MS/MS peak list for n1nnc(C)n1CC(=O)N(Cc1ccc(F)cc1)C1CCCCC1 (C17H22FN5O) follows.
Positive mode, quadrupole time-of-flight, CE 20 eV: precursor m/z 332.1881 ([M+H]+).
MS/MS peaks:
strong (>30%): 109.0452 [C7H6F+]
medium (5-30%): 112.1124 [C7H14N+] 195.0934 206.1345 [C13H17FN+] 222.1043 248.1451 [C15H19FNO+] 304.1827 332.1889 [C17H23FN5O+]
Collision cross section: 267.4
